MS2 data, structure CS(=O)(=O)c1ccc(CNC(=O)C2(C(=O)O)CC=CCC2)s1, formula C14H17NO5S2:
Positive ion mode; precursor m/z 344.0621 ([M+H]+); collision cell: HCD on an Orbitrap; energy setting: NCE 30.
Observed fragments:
          mz       height
      79.054          5.6
      81.070         15.4
      93.070          7.1
     107.049          3.5
     112.021          2.1
     113.005         58.6
     136.076          7.8
     174.988        100.0
     298.058          3.3
